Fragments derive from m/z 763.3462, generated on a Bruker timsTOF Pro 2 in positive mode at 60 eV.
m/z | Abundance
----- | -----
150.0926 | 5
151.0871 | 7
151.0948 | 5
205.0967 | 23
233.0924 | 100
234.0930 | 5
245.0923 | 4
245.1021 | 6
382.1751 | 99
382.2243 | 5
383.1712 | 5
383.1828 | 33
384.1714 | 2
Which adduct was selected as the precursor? [2M+H]+. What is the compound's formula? C21H23N3O4. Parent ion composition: C42H47N6O8+. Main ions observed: 382.1751 C21H24N3O4+; 233.0924 C12H13N2O3+; 205.0967 C11H13N2O2+; 151.0871 C8H11N2O+; 150.0926 C9H12NO+. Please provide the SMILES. O=C(Nc1cnc2c(c1)COCC2)C1CC(=O)N(c2ccc(OCC)cc2)C1. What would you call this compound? 1-(4-ethoxyphenyl)-5-oxo-N-{5H,7H,8H-pyrano[4,3-b]pyridin-3-yl}pyrrolidine-3-carboxamide.
